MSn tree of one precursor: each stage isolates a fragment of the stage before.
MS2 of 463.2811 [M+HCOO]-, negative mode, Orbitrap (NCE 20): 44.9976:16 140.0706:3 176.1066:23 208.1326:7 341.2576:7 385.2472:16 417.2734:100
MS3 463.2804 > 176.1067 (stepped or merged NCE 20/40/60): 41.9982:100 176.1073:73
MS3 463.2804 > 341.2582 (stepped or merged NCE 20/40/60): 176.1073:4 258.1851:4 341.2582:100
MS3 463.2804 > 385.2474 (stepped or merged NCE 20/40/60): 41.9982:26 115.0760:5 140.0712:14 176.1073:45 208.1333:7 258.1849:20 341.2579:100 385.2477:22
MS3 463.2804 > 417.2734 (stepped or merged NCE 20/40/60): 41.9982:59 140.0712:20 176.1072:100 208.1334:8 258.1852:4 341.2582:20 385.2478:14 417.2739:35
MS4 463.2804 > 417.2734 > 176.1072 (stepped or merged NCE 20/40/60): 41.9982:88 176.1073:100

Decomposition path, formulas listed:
C25H39N2O6- -(C14H25NO5)-> C11H14NO-
C25H39N2O6- -(C3H6O5)-> C22H33N2O-
C25H39N2O6- -(C2H6O3)-> C23H33N2O3-
C25H39N2O6- -(CH2O2)-> C24H37N2O4- -(C13H23NO3)-> C11H14NO-
Question: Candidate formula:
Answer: C24H38N2O4
Question: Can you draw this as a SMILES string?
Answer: COC(=O)C(CC(C)C)NC(=O)C(CC(C)C)NC(=O)c1ccc(C(C)(C)C)cc1
